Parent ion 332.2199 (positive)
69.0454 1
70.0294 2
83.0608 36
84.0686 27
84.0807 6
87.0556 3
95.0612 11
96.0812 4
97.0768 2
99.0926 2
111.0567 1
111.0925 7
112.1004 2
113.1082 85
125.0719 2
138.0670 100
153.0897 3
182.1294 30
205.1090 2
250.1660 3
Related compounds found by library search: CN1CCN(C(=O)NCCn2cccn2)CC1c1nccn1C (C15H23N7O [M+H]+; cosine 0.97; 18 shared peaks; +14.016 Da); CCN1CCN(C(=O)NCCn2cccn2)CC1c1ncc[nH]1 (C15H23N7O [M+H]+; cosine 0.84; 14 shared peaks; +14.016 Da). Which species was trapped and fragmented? [M+H]+. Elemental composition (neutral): C16H25N7O. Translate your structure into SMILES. CCN1CCN(C(=O)NCCn2cccn2)CC1c1nccn1C. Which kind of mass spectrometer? Bruker timsTOF Pro 2. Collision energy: 40 eV. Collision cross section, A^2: 173.7.
